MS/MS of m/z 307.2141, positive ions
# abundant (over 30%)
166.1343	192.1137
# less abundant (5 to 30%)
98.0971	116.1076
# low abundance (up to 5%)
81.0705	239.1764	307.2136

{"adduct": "[M+H]+", "formula": "C16H26N4O2", "fragments": "192.1137 C10H14N3O+; 166.1343 C9H16N3+; 116.1076 C6H14NO+", "smiles": "COC1CCC(NC(=O)NC2CCCCC2n2cccn2)C1", "instrument": "Bruker timsTOF Pro 2", "collision_energy": "20 eV"}
